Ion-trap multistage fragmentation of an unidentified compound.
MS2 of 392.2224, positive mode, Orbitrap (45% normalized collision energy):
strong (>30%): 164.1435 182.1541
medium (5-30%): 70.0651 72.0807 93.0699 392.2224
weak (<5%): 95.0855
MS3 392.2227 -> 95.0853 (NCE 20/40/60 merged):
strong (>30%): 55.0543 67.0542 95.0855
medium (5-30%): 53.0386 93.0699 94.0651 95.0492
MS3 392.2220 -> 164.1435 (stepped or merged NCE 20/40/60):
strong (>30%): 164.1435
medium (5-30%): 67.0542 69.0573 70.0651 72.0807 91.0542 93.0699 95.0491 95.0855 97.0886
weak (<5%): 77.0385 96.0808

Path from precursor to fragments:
C25H30NO3+ -(C18H19NO3)-> C7H11+
C25H30NO3+ -(C14H12O3)-> C11H18N+
Adduct	[M]+
Formula	C25H30NO3+
Class	Benzene and substituted derivatives / Diphenylmethanes
Smiles	O=C(OC1CC2CCC(C1)[N+]21CCCC1)C(O)(c1ccccc1)c1ccccc1
Name	Trospium
